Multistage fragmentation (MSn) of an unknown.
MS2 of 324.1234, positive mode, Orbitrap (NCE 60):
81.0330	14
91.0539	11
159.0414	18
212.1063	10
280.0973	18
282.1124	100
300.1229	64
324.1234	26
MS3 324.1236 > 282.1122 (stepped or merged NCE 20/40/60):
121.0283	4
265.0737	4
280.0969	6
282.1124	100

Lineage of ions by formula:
C19H18NO4+ -(C2H2O)-> C17H16NO3+
adduct: [M+H]+
formula: C19H17NO4
smiles: O=c1cc(O)c2c(=O)n(-c3ccccc3)c3c(c2o1)CCCCC3
